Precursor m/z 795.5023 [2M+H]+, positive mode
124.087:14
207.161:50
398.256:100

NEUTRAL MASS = 397.2478
FORMULA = C22H31N5O2
FRAGMENTS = 398.256 C22H32N5O2+, 207.161 C11H19N4+, 124.087 C6H10N3+
GROUPS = urea; benzene ring; piperidine
SMILES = CCCOc1ccc(CNC(=O)N2CCCCC2c2nnc3n2CCCC3)cc1
INSTRUMENT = Bruker timsTOF Pro 2
COLLISION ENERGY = 40 eV
CCS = 280.8
